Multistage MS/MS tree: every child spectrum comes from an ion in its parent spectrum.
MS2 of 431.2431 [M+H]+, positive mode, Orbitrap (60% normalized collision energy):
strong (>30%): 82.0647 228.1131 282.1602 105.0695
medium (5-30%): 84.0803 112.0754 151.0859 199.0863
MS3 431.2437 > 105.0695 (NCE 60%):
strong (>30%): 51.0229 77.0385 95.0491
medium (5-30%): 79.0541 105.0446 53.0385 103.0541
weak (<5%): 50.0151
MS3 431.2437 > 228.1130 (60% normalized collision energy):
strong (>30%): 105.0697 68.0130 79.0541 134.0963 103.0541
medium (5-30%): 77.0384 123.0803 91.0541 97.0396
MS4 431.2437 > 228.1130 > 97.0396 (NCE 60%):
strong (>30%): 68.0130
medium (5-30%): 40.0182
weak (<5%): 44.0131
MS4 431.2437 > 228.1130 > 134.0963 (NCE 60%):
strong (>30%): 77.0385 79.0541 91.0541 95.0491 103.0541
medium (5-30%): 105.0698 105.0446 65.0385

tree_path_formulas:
C26H31N4O2+ -(C18H22N4O2)-> C8H9+
C26H31N4O2+ -(C13H17NO)-> C13H14N3O+ -(C9H9N)-> C4H5N2O+
C26H31N4O2+ -(C13H17NO)-> C13H14N3O+ -(C4H2N2O)-> C9H12N+
Question: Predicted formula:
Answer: C26H30N4O2
Question: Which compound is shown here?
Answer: 1-[6-(3,5-dimethylphenoxy)pyrimidin-4-yl]-N-(2-phenylethyl)piperidine-4-carboxamide
Question: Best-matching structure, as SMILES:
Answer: Cc1cc(C)cc(Oc2cc(N3CCC(C(=O)NCCc4ccccc4)CC3)ncn2)c1
